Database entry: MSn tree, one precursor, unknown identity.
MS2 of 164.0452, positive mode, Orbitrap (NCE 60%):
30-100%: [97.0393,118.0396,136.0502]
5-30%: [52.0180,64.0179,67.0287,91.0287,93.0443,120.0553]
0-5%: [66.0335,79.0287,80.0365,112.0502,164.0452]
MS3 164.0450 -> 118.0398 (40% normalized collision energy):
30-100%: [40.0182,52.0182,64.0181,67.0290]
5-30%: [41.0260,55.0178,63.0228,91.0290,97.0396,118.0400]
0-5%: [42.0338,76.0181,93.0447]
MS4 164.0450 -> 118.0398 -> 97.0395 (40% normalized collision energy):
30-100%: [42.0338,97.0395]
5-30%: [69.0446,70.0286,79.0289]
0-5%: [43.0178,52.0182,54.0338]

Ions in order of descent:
C7H6N3O2+ -(CH2O2)-> C6H4N3+
By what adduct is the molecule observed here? [M+H]+
Assigned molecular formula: C7H5N3O2
Known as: IMIDAZO[1,2-A]PYRIMIDINE-6-CARBOXYLIC ACID
Elucidated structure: n1cc(C(=O)O)cn2ccnc12
